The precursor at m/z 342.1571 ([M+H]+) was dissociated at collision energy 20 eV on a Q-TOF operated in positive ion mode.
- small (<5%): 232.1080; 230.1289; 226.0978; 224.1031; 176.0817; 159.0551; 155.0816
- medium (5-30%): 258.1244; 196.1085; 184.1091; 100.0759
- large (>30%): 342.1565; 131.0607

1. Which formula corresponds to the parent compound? C17H19N5O3
2. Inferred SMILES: COC1CC(c2nc(C)no2)N(C(=O)Cn2ncc3ccccc32)C1
